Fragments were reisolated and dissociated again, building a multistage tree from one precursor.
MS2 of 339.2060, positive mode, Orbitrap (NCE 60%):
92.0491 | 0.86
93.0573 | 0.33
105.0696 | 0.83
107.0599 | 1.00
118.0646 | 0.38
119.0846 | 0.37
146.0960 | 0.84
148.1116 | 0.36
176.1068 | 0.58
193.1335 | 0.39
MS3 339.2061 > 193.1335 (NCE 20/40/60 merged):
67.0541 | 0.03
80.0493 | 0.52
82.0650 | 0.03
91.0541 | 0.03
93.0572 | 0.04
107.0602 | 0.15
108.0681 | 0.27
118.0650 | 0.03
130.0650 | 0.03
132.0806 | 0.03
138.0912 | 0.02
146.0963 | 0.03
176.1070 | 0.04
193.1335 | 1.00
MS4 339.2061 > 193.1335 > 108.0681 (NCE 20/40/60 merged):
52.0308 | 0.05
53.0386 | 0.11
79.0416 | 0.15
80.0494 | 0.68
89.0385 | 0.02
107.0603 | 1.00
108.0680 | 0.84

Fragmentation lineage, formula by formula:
C21H27N2O2+ -(C10H10O)-> C11H17N2O+ -(C5H9O)-> C6H8N2+
PRECURSOR_TYPE: [M+H]+. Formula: C21H26N2O2. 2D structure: Cc1ccccc1CCC(=O)NC(c1cccnc1)C1CCOCC1.
